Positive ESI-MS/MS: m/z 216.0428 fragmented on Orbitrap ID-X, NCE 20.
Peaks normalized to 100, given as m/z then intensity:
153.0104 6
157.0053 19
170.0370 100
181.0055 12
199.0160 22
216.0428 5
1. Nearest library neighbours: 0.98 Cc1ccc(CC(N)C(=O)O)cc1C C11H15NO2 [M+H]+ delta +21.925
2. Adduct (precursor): [M+H]+
3. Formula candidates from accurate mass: C10H5F4N (-1.3 ppm), C5H11FNO5P (-1.7 ppm), C9H10ClNO3 (+2.8 ppm); 9 CHNOPSFCl formulas within 5 ppm
4. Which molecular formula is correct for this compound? C9H10ClNO3
5. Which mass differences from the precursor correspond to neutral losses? H3N (ammonia) to 199.0160, CH2O2 (formic acid (or H2O + CO)) to 170.0370
6. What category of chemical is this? Carboxylic acids and derivatives / Amino acids, peptides, and analogues
7. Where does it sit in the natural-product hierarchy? Amino acids and Peptides > Small peptides
8. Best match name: 3-Chloro-L-tyrosine
9. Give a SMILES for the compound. NC(Cc1ccc(O)c(Cl)c1)C(=O)O
